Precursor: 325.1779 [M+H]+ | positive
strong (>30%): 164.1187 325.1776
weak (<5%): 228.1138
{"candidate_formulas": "C9H22ClFN10 (+1.5 ppm), C17H20N6O (+2.4 ppm), C9H21F5N6O (+2.8 ppm), C9H24N8O3S (+4.4 ppm); 35 CHNOPSFCl formulas within 10 ppm", "formula": "C17H20N6O", "fragments": "228.1138 C13H14N3O+; 164.1187 C9H14N3+", "rdbe": "11", "smiles": "n1c(C(=O)NC2CCCN(c3cnn(C)c3)C2)ccc(C#N)c1C", "instrument": "Bruker timsTOF Pro 2", "collision_energy": "20 eV", "ccs": "190.9"}
